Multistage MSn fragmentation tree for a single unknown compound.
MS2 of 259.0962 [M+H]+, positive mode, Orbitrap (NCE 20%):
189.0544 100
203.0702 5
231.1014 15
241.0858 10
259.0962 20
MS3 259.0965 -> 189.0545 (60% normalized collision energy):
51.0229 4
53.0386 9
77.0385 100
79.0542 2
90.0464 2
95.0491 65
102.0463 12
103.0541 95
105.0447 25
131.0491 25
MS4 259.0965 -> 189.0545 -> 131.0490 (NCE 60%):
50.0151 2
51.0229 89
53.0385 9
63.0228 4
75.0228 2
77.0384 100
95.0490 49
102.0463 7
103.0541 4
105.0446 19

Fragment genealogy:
C15H15O4+ -(C4H6O)-> C11H9O3+ -(C2H2O2)-> C9H7O+
1. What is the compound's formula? C15H14O4
2. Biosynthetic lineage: Shikimates and Phenylpropanoids; Coumarins; Simple coumarins
3. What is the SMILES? C=C(C)C(=O)Cc1c(OC)ccc2ccc(=O)oc12
4. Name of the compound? Murrayone
